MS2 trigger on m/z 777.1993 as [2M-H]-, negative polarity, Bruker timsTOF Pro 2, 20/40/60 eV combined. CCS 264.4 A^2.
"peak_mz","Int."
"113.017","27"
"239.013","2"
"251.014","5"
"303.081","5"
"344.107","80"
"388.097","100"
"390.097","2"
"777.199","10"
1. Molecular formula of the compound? C18H19N3O5S
2. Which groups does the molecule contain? carboxylic acid; amide; lactam; benzene ring; thiazole
3. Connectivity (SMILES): CCOc1ccccc1N1CC(C(=O)NCc2nc(C(=O)O)cs2)CC1=O
